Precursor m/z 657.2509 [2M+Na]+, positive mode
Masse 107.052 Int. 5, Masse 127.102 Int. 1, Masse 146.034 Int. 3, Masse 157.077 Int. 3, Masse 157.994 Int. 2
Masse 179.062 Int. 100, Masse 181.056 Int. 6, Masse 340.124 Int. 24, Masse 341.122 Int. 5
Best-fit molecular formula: C15H19N5OS. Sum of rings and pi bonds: 9. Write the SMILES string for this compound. Cc1cnc(C(C)CNC(=O)Nc2cnc(C3CC3)nc2)s1. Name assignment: 1-(2-cyclopropylpyrimidin-5-yl)-3-[2-(5-methyl-1,3-thiazol-2-yl)propyl]urea. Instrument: Bruker timsTOF Pro 2. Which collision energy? 60 eV. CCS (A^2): 253.4.
